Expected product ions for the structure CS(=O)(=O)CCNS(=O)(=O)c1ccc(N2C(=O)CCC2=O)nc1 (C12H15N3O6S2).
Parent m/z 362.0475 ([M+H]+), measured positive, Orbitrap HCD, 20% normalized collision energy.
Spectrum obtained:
ABUNDANT (above 30% of base peak):
362.0470
LESS ABUNDANT (5-30%):
193.0603 / 334.0522
